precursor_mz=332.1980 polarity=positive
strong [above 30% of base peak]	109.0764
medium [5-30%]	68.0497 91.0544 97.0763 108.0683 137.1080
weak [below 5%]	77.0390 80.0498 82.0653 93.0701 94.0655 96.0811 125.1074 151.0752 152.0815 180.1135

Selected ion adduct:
[M+H]+
MONOISOTOPIC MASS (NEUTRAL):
331.1896
Which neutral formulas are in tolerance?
C17H30ClNO3 (-2.1 ppm), C18H25N3O3 (+3.4 ppm), C11H22FN9O2 (+8.1 ppm), C23H25NO (-8.7 ppm); 24 CHNOPSFCl formulas within 10 ppm
What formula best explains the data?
C18H25N3O3
Annotate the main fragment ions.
137.1080 C8H13N2+, 109.0764 C6H9N2+, 108.0683 C6H8N2+, 97.0763 C5H9N2+, 91.0544 C7H7+
How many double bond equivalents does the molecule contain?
8
Suggested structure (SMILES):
CCn1nc(C)c(CNC(=O)Cc2c(OC)cccc2OC)c1C
Instrument:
Bruker timsTOF Pro 2
Which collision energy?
60 eV
CCS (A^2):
178.8
